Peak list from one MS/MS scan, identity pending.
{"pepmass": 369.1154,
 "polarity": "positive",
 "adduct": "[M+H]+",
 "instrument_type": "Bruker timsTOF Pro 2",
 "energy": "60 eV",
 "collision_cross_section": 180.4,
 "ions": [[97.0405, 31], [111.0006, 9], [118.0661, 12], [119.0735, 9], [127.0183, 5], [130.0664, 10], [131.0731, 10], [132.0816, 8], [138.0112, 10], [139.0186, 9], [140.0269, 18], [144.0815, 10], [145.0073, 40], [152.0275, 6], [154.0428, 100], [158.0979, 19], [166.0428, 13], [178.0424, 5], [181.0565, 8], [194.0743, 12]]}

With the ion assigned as [M+H]+, the free molecule has mass 369.1154 - 1.0073 = 368.1081.
With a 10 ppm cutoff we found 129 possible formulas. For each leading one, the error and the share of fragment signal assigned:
C19H14F2N4O2 -1.0 ppm, 100%
C10H16F3N8O2P -1.3 ppm, 100%
C16H21ClN4O2S +2.0 ppm, 100%
C14H20N6O2S2 -2.2 ppm, 100%
C20H18FN2O2P -2.4 ppm, 100%
Fragment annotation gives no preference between C16H21ClN4O2S and C19H14F2N4O2; C16H21ClN4O2S is the formula (+2.0 ppm, RDBE 8).
Fragment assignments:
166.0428 C7H8N3S+, loss of C9H14ClNO2
158.0979 C11H12N+, loss of C5H10ClN3O2S
154.0428 C6H8N3S+, loss of C10H14ClNO2
145.0073 C4H5N2O2S+, loss of C12H17ClN2
140.0269 C7H7ClN+, loss of C9H15N3O2S
Taken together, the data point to Cn1nccc1S(=O)(=O)N1CCN(c2ccc(Cl)cc2)CC1(C)C (C16H21ClN4O2S).
